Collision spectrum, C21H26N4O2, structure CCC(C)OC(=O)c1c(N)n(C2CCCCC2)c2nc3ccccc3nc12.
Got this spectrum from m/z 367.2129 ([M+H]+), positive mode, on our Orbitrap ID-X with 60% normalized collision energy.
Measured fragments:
mz	RA	ion
55.0542	4	C4H7+
83.0855	3	C6H11+
156.0556	7
183.0667	10	C10H7N4+
211.0617	92	C11H7N4O+
229.0722	100	C11H9N4O2+
